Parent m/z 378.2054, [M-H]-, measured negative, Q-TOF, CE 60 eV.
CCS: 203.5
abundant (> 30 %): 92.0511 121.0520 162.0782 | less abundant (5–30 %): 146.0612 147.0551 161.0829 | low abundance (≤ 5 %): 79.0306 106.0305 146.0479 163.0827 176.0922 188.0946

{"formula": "C20H25N7O", "smiles": "Cc1nc(N2CCN(C(C)C(=O)Nc3ccccc3)CC2)c2cnn(C)c2n1"}
